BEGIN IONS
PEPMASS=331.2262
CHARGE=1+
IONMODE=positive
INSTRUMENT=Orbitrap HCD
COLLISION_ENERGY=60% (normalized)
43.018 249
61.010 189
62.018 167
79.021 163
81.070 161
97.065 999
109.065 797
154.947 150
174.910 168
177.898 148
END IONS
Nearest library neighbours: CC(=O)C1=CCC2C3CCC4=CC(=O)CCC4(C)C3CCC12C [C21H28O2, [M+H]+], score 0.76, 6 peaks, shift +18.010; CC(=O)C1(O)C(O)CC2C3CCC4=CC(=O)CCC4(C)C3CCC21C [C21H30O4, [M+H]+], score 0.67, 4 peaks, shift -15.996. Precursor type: [M+H]+. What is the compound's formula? C21H30O3. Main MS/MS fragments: 109.065 C7H9O+; 97.065 C6H9O+; 43.018 C2H3O+. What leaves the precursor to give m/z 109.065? C14H22O2. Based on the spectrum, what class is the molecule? Steroids and steroid derivatives / Pregnane steroids. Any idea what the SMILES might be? CC(=O)C1(O)CCC2C3CCC4=CC(=O)CCC4(C)C3CCC21C. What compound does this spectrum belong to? hydroxyprogesterone. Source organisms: Homo sapiens.
